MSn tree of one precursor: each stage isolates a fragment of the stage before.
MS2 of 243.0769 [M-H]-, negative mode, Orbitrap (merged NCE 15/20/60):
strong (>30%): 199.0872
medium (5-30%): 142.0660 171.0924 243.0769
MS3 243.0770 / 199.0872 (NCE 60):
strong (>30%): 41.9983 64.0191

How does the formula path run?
C13H11N2O3-, minus CO2 gives C12H11N2O-
1. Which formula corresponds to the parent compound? C13H12N2O3
2. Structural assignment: Cc1cc(C(=O)NCC(=O)O)nc2ccccc12
